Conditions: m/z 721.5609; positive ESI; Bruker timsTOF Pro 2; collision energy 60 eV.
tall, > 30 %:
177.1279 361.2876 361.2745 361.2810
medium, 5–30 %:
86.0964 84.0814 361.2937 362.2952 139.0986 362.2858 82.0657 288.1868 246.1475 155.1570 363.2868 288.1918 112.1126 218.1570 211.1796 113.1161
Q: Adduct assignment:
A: [2M+H]+
Q: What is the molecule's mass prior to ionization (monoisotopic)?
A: 360.2777
Q: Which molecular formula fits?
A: C22H36N2O2
Q: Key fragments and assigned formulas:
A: 218.1570 C14H20NO+, 177.1279 C12H17O+, 155.1570 C9H19N2+, 112.1126 C7H14N+, 86.0964 C5H12N+, 84.0814 C5H10N+, 82.0657 C5H8N+
Q: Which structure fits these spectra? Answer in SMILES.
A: CCN(CC)C1CCN(C(=O)C(C)Oc2cccc(C(C)(C)C)c2)CC1
